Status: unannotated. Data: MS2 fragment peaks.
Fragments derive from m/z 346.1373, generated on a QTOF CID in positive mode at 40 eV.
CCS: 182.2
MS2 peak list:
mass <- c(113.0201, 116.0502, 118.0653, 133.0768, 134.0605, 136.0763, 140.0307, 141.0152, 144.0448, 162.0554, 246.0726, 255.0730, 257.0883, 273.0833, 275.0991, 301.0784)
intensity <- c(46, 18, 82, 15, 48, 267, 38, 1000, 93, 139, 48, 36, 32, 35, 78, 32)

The [M+H]+ assignment implies a neutral mass of 346.1373 - 1.0073 = 345.1300 Da.
Accurate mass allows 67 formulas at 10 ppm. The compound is C18H17F2N3O2 (+3.3 ppm, 11 rings plus double bonds).
Fragments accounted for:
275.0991 C15H13F2N2O+, loss of C3H5NO
246.0726 C14H10F2NO+, loss of C4H8N2O
144.0448 C9H6NO+, loss of C9H12F2N2O
141.0152 C7H3F2O+, loss of C11H15N3O
134.0605 C8H8NO+, loss of C10H10F2N2O
118.0653 C8H8N+, loss of C10H10F2N2O2
113.0201 C6H3F2+, loss of C12H15N3O2
Portions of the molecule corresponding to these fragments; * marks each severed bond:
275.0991 *N1CCc2ccc(NC(=O)c3cccc(F)c3F)cc21
246.0726 *Cc1ccc(NC(=O)c2cccc(F)c2F)cc1*
144.0448 *C(=O)N1CCc2ccc(*)cc21
141.0152 *C(=O)c1cccc(F)c1F
Hence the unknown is CCNC(=O)N1CCc2ccc(NC(=O)c3cccc(F)c3F)cc21, corresponding to C18H17F2N3O2.
